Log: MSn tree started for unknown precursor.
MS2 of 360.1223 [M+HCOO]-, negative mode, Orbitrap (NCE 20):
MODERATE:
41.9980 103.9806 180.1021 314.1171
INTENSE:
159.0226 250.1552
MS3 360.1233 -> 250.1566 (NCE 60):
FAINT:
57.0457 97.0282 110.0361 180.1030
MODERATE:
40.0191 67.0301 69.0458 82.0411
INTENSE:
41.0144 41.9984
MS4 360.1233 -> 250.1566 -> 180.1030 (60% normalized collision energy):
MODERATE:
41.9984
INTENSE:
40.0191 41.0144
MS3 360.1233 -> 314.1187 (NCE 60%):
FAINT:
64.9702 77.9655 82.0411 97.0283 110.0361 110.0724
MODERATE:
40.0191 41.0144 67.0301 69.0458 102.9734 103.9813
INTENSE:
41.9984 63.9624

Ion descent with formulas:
C14H22N3O6S- -(CH2O2)-> C13H20N3O4S-
Formula: C13H21N3O4S
Smiles: CC1CCC(O)(c2nc(CS(=O)(=O)NC3CC3)no2)CC1
